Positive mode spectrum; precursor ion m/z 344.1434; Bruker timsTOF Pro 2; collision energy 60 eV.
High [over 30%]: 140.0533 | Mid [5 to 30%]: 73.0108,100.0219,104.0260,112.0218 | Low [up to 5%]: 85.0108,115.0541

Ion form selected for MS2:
[M+H]+
Formula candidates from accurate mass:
C10H23ClFN7OS (+1.1 ppm), C18H21N3O2S (+2.0 ppm), C10H17N9O5 (+2.5 ppm), C14H21N3O7 (-5.3 ppm); 60 CHNOPSFCl formulas within 10 ppm
Deduce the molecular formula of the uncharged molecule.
C18H21N3O2S
Assigned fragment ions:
140.0533 C7H10NS+; 100.0219 C4H6NS+
Compound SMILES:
C1CC1NC(=O)c1ccc(C(=O)NC(C)(C)c2ncc(C)s2)cc1
